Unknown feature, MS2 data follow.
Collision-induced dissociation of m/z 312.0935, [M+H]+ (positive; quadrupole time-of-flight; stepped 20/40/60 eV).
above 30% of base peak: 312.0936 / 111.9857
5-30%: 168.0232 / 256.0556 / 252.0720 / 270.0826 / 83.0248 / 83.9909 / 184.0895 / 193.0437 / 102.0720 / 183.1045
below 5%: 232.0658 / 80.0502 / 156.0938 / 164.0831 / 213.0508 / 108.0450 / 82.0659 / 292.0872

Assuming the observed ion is [M+H]+, M is 312.0935 - 1.0073 = 311.0862 Da.
How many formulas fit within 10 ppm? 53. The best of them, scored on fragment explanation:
C9H15F2N5O3S -0.5 ppm, 97%
C13H18N3O2PS +1.6 ppm, 88%
C12H14FN5O2S +3.2 ppm, 100%
C15H13N5OS +6.9 ppm, 94%
C12H14FN5O2S is favoured by the fragmentation data (+3.2 ppm; RDBE 8).
Interpreting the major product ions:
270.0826 C10H13FN5OS+, loss of C2H2O
252.0720 C10H11FN5S+, loss of C2H4O2
184.0895 C8H14N3S+, loss of C4HFN2O2
183.1045 C8H12FN4+, loss of C4H3NO2S
156.0938 C7H11FN3+, loss of C5H4N2O2S
111.9857 C4H2NOS+, loss of C8H13FN4O
102.0720 C5H9FN+, loss of C7H6N4O2S
Fragment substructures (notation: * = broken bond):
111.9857 *C(=O)c1cscn1
102.0720 *CC1CC(F)CN1*
What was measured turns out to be Cc1nnc(N2CC(F)CC2CNC(=O)c2cscn2)o1, i.e. C12H14FN5O2S.
